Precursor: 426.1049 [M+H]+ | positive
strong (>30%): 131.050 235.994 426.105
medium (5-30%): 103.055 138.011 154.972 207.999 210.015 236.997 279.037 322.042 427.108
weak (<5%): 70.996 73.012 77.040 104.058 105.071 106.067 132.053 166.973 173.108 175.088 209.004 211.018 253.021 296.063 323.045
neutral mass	425.0965
formula	C22H20ClN3O2S
fragments	235.994 C11H7ClNOS+; 210.015 C10H9ClNS+; 207.999 C10H7ClNS+; 131.050 C9H7O+; 103.055 C8H7+
rdbe	14
groups	amide, lactam, benzene ring, thiazole, aryl chloride
smiles	Cc1nc(-c2cccc(Cl)c2)sc1C(=O)N1CCNC(=O)CC1c1ccccc1
instrument	Bruker timsTOF Pro 2
collision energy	20/40/60 eV combined
ccs	201.4
